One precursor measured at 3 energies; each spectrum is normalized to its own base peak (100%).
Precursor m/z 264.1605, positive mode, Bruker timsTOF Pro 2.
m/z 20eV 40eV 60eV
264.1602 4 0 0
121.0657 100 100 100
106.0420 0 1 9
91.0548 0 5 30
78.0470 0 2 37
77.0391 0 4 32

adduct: [M+H]+
fragments: 121.0657 C8H9O+, 91.0548 C7H7+, 78.0470 C6H6+, 77.0391 C6H5+
formula: C15H21NO3
smiles: COc1ccc(CN(C)C(=O)C2OCCC2C)cc1
